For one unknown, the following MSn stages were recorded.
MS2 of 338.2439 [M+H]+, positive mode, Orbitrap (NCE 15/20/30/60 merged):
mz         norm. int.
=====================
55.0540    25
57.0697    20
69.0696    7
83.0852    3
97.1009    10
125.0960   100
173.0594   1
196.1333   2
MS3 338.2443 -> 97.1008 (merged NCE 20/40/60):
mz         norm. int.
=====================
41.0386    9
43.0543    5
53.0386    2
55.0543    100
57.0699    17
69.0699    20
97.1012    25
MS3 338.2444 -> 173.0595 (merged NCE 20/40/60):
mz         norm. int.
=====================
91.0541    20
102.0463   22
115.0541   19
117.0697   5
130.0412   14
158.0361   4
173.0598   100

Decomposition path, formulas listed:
C18H32N3O3+ -(C11H19N3O3)-> C7H13+
Question: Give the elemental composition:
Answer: C18H31N3O3
Question: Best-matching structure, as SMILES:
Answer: CC(C)COC(C)c1noc(CN(C)C(=O)C2C(C)(C)C2(C)C)n1
